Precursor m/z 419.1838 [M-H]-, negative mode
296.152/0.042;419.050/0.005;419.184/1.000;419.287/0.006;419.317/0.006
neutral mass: 420.1910
formula: C22H24N6O3
fragments: 296.152 C16H18N5O-
smiles: Nc1c(C(=O)NCc2ccco2)c2nc3ccccc3nc2n1CCN1CCOCC1
instrument: Orbitrap ID-X
collision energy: NCE 20%
